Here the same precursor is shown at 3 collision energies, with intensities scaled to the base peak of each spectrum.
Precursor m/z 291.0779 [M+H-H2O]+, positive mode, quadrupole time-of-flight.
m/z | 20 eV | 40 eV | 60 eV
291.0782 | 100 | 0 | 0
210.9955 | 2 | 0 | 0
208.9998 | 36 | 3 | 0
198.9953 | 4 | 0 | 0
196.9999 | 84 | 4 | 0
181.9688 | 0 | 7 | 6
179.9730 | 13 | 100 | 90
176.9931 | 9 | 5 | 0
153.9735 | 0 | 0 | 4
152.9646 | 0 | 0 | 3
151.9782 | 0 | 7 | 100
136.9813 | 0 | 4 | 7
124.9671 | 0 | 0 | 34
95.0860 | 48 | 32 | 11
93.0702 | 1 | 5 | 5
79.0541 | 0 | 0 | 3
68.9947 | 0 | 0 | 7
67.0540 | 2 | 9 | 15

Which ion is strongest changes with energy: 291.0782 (C12H14F3N2OS+) at the low end, 151.9782 (C4HF3NS+) at the high end.
fragments	208.9998 C6H4F3N2OS+; 196.9999 C5H4F3N2OS+; 179.9730 C5HF3NOS+; 151.9782 C4HF3NS+; 95.0860 C7H11+; 67.0540 C5H7+
formula	C12H15F3N2O2S
smiles	O=C(NCC1CCCCC1O)c1ncsc1C(F)(F)F
